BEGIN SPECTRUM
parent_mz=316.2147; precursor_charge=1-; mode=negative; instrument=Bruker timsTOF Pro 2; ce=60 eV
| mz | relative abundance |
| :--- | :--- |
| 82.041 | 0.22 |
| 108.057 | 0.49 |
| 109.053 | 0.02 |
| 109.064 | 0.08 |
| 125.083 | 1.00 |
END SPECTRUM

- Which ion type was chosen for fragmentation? [M-H]-
- what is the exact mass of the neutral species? 317.2216
- Candidate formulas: C17H27N5O (+1.3 ppm), C15H32N3O2P (-3.9 ppm), C16H32ClN3O (-4.5 ppm), C16H31NO5 (+5.5 ppm), C17H32FNOS (+9.8 ppm); 9 CHNOPSFCl formulas within 10 ppm
- Provide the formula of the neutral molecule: C17H27N5O
- Structure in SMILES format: Cc1nnc(C(C)NC(=O)NCC2C3CC4CC(C3)CC2C4)[nH]1
- Can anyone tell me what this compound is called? 1-[(adamantan-2-yl)methyl]-3-[1-(5-methyl-4H-1,2,4-triazol-3-yl)ethyl]urea
